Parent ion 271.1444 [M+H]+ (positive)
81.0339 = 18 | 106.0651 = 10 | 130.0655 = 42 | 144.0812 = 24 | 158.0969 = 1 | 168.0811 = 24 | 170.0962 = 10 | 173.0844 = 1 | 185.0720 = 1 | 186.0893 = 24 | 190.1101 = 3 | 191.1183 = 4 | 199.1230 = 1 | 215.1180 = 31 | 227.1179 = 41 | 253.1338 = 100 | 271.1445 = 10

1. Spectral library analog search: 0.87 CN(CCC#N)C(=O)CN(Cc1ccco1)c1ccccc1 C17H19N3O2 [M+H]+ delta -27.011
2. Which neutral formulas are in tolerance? C8H20ClFN6O (0.0 ppm), C16H18N2O2 (+1.1 ppm), C11H21F3N2S (-2.3 ppm); 21 CHNOPSFCl formulas within 10 ppm
3. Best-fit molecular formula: C16H18N2O2
4. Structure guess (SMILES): c1cccc(N(CC(=O)NCC=C)Cc2ccco2)c1
5. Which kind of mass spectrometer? Bruker timsTOF Pro 2
6. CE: 20 eV
7. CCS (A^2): 164.2
